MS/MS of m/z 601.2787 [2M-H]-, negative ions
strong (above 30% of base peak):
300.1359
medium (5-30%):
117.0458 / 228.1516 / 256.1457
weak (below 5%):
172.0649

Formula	C16H19N3O3
Precursor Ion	C32H37N6O6-
Fragments	300.1359 C16H18N3O3-, 228.1516 C14H18N3-, 117.0458 C7H5N2-
Name	3-[1-(5-cyano-6-methylpyridine-2-carbonyl)piperidin-3-yl]propanoic acid
Smiles	Cc1nc(C(=O)N2CCCC(CCC(=O)O)C2)ccc1C#N
Instrument	Bruker timsTOF Pro 2
Collision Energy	stepped 20/40/60 eV
Ccs	236.1
